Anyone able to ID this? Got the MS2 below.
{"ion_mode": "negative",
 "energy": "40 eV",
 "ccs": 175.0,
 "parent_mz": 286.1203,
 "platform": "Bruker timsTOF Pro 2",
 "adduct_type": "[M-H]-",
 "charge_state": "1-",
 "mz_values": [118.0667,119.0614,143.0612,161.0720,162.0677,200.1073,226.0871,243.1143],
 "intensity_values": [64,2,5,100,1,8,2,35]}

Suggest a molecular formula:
C15H17N3O3
Output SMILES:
CC1CC1C(=O)Nc1ccc(C2CC(=O)NC(=O)N2)cc1
